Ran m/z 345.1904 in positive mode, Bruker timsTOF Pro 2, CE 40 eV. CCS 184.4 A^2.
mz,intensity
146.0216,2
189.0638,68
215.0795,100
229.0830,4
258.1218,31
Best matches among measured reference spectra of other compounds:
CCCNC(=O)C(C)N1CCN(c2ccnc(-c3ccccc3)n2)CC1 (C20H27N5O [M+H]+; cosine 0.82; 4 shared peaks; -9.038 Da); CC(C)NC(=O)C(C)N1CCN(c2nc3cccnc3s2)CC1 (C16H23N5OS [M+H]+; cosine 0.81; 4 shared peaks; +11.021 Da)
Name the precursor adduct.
[M+H]+
Which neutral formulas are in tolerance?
C18H27ClF2N2 (+0.1 ppm), C16H23F3N4O (+2.1 ppm), C14H29FO8 (-4.4 ppm), C21H28O2S (+6.2 ppm); 45 CHNOPSFCl formulas within 10 ppm
Empirical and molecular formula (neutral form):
C16H23F3N4O
Formula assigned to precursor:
C16H24F3N4O+
Exercise: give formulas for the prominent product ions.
258.1218 C12H15F3N3+; 215.0795 C10H10F3N2+; 189.0638 C8H8F3N2+
Deduced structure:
N(C(=O)C(C)N1CCN(c2cc(C(F)(F)F)ccn2)CC1)C(C)C
